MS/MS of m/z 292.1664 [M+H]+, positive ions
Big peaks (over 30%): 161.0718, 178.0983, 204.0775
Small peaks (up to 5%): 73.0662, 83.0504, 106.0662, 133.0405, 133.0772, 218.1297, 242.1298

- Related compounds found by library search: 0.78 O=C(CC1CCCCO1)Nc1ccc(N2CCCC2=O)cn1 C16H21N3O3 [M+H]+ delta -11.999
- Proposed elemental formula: C15H21N3O3
- Peak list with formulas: 204.0775 C10H10N3O2+; 178.0983 C9H12N3O+; 161.0718 C9H9N2O+
- Predicted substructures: amide; lactam; methoxy; pyridine
- Proposed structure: COC(C)(C)CC(=O)Nc1ccc(N2CCCC2=O)cn1
- Which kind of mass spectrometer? Bruker timsTOF Pro 2
- Energy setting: 40 eV
- CCS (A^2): 172.2
